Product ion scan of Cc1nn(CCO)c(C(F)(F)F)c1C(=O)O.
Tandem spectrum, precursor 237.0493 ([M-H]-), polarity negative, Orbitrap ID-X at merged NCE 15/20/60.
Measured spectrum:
237.0485:10(C8H8F3N2O3-) 193.0588:60(C7H8F3N2O-) 149.0327:100(C5H4F3N2-) 127.0308:4 120.0186:4 103.0296:10(C6H3N2-) 102.0155:4 92.9952:6 76.0187:3 68.9952:3(CF3-) 65.9980:6
